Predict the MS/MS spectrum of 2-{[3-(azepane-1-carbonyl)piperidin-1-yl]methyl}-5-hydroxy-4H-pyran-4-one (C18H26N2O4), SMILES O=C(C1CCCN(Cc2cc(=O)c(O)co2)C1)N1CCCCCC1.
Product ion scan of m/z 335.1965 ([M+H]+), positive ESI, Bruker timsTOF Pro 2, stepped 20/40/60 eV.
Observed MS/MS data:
strong (>30%): 208.0986 335.2003
medium (5-30%): 97.0300 100.1112 [C6H14N+] 125.0222 [C6H5O3+] 133.0487 211.1820
CCS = 182.4
